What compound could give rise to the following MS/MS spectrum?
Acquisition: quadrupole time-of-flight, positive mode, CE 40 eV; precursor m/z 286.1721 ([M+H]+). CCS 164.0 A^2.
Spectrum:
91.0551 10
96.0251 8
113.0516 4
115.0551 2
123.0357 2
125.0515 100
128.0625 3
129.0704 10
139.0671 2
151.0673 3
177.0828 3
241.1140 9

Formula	C17H20FN3
Smiles	NCC1(c2ccccc2)CCN(c2ncccc2F)CC1
